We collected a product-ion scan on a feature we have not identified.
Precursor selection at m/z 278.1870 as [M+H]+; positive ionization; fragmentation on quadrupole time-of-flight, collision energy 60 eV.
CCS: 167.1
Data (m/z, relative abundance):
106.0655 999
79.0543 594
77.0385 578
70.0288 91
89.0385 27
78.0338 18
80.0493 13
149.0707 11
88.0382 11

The [M+H]+ assignment implies a neutral mass of 278.1870 - 1.0073 = 277.1797 Da.
Formula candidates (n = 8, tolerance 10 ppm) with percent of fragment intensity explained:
C8H23N9S 0.0 ppm, 30%
C15H23N3O2 +2.5 ppm, 100%
C13H28NO3P -3.5 ppm, 5%
C10H24ClN7 +5.6 ppm, 4%
C8H20FN9O +8.1 ppm, 30%
The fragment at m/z 88.0382 argues against C8H23N9S, since only C15H23N3O2 gives a fit, namely C3H6NO2+.
Going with C15H23N3O2 here - most fragments fit it, +2.5 ppm off, RDBE 6.
Consistent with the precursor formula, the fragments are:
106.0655 C7H8N+, loss of C8H16N2O2
79.0543 C6H7+, loss of C9H17N3O2
77.0385 C6H5+, loss of C9H19N3O2
70.0288 C3H4NO+, loss of C12H20N2O
Q: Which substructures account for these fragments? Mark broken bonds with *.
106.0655 *Cc1cccc(C)n1
Match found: C15H23N3O2 / CCC1(C)CN(C(=O)NCc2cccc(C)n2)CCO1
